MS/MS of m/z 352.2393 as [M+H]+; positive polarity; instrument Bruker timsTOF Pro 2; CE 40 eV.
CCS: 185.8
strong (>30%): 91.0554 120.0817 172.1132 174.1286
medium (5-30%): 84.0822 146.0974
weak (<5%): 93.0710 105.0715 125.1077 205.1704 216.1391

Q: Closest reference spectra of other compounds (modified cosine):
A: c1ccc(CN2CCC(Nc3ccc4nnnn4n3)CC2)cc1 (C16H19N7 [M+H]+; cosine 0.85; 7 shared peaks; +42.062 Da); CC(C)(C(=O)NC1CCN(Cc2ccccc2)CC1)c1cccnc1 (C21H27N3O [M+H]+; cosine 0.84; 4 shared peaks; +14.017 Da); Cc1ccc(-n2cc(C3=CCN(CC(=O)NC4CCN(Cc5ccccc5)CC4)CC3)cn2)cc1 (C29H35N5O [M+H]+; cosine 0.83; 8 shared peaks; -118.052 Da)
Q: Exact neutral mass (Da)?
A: 351.2311
Q: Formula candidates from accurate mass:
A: C20H34NO2P (-2.0 ppm), C22H29N3O (+2.7 ppm), C15H26FN9 (+7.1 ppm); 17 CHNOPSFCl formulas within 10 ppm
Q: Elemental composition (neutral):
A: C22H29N3O
Q: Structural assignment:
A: N1(Cc2ccccc2)CCC(N(C)C(=O)C(N)c2ccccc2C)CC1
